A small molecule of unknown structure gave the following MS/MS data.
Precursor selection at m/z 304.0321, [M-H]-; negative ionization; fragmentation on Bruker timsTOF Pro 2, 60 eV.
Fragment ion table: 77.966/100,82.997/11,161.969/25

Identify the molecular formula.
C11H15NO5S2
Top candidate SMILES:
O=C(O)C1(CNS(=O)(=O)c2cccs2)CCOCC1
